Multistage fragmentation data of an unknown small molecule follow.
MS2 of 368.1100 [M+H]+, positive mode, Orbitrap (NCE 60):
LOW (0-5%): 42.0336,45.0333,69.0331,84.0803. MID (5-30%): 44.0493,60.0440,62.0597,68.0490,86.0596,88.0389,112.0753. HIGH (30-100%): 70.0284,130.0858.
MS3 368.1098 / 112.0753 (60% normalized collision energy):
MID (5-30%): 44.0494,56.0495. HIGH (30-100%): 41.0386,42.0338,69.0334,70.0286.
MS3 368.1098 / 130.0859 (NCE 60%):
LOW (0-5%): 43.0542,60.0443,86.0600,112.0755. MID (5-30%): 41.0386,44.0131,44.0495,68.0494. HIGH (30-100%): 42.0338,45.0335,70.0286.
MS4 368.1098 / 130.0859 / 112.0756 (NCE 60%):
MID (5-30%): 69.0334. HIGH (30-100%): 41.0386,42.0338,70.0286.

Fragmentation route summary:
C16H22N3O3S2+, minus C10H12N2O2S2 gives C6H10NO+
C16H22N3O3S2+, minus C10H10N2OS2 gives C6H12NO2+, minus H2O gives C6H10NO+
formula	C16H21N3O3S2
smiles	O=C(CCCSc1nc2sc3c(c2c(=O)[nH]1)CCCC3)NCCO
